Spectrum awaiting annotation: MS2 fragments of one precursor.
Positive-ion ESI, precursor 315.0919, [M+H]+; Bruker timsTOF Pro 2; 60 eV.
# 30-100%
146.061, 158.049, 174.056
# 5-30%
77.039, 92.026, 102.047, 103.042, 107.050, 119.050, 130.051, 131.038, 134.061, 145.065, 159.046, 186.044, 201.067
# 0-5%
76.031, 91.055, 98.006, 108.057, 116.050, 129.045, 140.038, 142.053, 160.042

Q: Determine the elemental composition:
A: C15H14N4O2S
Q: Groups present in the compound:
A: amide, methoxy, benzene ring, pyrazole, thiazole
Q: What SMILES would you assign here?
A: COc1ccc(-c2n[nH]cc2C(=O)NCc2cscn2)cc1
